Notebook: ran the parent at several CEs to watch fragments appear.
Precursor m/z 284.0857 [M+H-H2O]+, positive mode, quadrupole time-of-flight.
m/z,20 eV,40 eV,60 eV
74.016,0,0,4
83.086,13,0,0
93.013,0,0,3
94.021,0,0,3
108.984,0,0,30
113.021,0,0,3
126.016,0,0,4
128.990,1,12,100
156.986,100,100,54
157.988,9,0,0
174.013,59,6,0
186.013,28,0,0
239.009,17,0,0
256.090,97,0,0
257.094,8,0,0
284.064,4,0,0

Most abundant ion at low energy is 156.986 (C7H3ClFO+); at high energy it is 128.990 (C6H3ClF+).
Peak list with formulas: 256.090 C13H16ClFNO+; 186.013 C8H6ClFNO+; 174.013 C7H6ClFNO+; 156.986 C7H3ClFO+; 128.990 C6H3ClF+; 108.984 C6H2Cl+; 83.086 C6H11+
Top-ranked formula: C14H17ClFNO3
Annotated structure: CCC(CC)(CNC(=O)c1cc(Cl)ccc1F)C(=O)O
